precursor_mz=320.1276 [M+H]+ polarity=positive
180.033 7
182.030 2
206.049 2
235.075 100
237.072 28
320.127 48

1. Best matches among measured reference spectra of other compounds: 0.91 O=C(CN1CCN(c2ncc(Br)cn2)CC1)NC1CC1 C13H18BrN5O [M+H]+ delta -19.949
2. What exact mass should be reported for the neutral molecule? 319.1200
3. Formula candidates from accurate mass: C15H18ClN5O (+1.1 ppm), C10H18ClF4N5 (+5.1 ppm), C10H20F3N3O3S (+8.1 ppm), C11H22N5O2PS (-9.0 ppm); 51 CHNOPSFCl formulas within 10 ppm
4. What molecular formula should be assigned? C15H18ClN5O
5. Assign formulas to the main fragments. 235.075 C11H12ClN4+, 180.033 C8H7ClN3+
6. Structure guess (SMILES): C=CCNC(=O)CN1CCN(c2ncc(C#N)cc2Cl)CC1
7. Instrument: Bruker timsTOF Pro 2
8. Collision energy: 20 eV
9. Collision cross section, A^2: 182.0
